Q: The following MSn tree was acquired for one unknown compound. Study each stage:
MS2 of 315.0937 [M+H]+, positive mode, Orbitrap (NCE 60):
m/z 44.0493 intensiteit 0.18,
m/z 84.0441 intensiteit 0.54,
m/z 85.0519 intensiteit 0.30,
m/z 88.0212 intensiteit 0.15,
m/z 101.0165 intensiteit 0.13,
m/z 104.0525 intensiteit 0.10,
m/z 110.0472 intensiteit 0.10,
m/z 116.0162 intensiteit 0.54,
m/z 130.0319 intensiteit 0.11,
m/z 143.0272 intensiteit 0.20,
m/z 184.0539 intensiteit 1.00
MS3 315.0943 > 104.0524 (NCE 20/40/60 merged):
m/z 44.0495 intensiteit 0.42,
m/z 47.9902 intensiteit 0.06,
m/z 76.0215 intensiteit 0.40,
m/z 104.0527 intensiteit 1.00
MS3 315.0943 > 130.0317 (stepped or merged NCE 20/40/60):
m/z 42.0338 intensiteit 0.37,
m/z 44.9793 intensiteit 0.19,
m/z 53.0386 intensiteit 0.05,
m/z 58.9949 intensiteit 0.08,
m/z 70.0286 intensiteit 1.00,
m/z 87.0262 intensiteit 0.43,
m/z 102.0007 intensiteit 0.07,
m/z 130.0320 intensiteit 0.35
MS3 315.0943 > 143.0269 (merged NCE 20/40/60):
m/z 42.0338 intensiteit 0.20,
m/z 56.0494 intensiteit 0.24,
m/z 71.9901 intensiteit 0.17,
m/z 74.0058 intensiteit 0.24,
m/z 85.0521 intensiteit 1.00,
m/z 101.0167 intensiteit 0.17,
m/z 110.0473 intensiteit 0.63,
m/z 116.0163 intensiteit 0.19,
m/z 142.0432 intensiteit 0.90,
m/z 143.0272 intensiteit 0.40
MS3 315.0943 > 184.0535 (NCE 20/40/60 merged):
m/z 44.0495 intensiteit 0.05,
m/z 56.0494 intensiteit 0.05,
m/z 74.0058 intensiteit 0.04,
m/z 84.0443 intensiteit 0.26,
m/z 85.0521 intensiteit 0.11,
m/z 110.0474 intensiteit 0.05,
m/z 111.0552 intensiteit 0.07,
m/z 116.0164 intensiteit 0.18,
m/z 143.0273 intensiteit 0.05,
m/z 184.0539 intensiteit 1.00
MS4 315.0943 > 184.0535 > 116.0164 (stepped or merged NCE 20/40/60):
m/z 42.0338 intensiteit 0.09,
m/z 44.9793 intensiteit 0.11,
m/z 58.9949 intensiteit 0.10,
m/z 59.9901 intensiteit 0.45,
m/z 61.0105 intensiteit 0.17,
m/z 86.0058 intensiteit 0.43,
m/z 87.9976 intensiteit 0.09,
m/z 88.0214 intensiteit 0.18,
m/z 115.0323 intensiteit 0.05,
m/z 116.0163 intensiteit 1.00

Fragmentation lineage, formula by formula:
C12H19N4O2S2+ -(C8H9N3O2S)-> C4H10NS+
C12H19N4O2S2+ -(C7H11N3OS)-> C5H8NOS+
C12H19N4O2S2+ -(C7H12N2OS)-> C5H7N2OS+
C12H19N4O2S2+ -(C5H9NOS)-> C7H10N3OS+ -(C3H4N2)-> C4H6NOS+
1. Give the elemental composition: C12H18N4O2S2
2. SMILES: Cc1nsc(N2CCOC(C(=O)N3CCSCC3)C2)n1
